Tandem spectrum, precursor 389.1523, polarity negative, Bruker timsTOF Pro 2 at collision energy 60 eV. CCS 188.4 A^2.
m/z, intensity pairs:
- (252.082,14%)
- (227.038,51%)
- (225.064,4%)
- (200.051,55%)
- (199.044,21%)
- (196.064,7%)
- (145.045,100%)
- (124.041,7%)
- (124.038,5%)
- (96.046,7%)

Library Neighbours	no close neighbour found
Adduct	[M+HCOO]-
Neutral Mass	344.1536
Formula	C19H21FN2O3
Rdbe	10
Smiles	CNC(=O)CC1(O)CCCN(C(=O)c2ccc(F)c3ccccc23)C1
